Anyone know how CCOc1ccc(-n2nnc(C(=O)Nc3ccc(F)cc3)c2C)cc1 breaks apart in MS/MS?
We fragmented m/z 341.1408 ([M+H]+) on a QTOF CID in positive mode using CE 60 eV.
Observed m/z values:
77.039[172] (C6H5+), 90.047[156], 91.055[860] (C7H7+), 108.045[121], 116.050[134], 117.058[859], 118.065[739], 119.050[274] (C8H7O+), 128.050[168], 133.053[181]
134.061[254], 145.053[331], 146.060[999], 162.092[151], 174.055[383]
CCS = 185.8
